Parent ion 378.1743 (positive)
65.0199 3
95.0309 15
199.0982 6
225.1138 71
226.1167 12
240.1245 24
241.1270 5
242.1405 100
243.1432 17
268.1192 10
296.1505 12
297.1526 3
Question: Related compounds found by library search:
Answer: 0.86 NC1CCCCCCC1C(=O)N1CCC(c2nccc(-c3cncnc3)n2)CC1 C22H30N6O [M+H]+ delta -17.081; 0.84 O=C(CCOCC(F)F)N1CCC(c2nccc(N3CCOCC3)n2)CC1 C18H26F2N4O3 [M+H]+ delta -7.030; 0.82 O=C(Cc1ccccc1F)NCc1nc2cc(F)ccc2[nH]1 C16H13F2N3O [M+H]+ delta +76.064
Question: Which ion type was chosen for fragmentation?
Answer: [M+H]+
Question: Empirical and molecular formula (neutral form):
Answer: C18H21F2N5O2
Question: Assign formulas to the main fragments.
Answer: 242.1405 C13H16N5+; 240.1245 C13H14N5+; 225.1138 C13H13N4+
Question: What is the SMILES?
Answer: O=C(CCOCC(F)F)N1CCC(c2nccc(-c3cncnc3)n2)CC1
Question: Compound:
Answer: 1-(4-{[4,5'-bipyrimidin]-2-yl}piperidin-1-yl)-3-(2,2-difluoroethoxy)propan-1-one
Question: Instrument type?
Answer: Bruker timsTOF Pro 2
Question: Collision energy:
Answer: 40 eV
Question: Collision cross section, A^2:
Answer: 192.9
